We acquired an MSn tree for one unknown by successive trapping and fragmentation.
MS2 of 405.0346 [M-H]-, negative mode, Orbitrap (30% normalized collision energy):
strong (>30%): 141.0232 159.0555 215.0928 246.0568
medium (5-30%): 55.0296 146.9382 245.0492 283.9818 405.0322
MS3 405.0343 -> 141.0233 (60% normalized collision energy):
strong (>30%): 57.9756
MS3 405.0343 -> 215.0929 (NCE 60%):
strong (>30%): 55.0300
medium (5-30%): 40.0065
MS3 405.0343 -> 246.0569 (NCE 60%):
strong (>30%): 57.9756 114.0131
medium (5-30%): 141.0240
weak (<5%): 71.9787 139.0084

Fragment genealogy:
C18H15Cl2N4OS- -(C14H10Cl2O)-> C4H5N4S-
C18H15Cl2N4OS- -(C7H4Cl2S)-> C11H11N4O-
Q: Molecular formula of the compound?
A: C18H16Cl2N4OS
Q: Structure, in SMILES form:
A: Cn1c(CNC(=O)c2ccccc2)nnc1SCc1ccc(Cl)c(Cl)c1
